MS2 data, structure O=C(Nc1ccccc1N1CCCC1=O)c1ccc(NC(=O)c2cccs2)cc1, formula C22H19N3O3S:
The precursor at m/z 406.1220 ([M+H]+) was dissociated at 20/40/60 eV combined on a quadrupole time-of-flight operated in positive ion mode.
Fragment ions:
> 30 %: m/z 230.028 [C12H8NO2S+], 110.990 [C5H3OS+]
5–30 %: m/z 159.092 [C10H11N2+], 121.029
CCS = 197.9
